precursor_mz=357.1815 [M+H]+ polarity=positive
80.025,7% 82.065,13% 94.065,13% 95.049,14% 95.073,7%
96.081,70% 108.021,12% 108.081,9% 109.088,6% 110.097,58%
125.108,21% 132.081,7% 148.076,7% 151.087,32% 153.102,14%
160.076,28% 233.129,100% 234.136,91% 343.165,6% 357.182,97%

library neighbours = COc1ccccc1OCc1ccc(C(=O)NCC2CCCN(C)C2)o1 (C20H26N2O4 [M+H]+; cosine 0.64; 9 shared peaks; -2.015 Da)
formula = C20H24N2O4
precursor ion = C20H25N2O4+
fragments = 234.136 C13H18N2O2+, 233.129 C13H17N2O2+, 96.081 C6H10N+
groups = amide; methoxy; tertiary amine; benzene ring; pyrrolidine; furan
smiles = COc1ccccc1OCc1ccc(C(=O)N2CC3CCN(C)C3C2)o1
instrument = Bruker timsTOF Pro 2
collision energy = stepped 20/40/60 eV
ccs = 179.5
